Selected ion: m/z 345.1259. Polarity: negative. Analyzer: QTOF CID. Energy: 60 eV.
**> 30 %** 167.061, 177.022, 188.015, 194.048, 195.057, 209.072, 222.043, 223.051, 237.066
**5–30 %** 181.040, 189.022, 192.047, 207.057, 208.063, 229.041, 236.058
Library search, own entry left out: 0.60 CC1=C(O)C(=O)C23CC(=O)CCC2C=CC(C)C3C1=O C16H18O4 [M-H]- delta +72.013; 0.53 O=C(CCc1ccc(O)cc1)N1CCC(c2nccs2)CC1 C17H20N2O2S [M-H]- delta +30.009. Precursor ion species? [M-H]-. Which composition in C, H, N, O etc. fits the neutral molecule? C18H19FN2O4. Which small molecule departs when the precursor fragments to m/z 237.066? C4H9FO2. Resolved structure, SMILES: COc1cc(F)c(C=Cc2ncc(C(=O)O)c(C(C)C)n2)cc1OC.
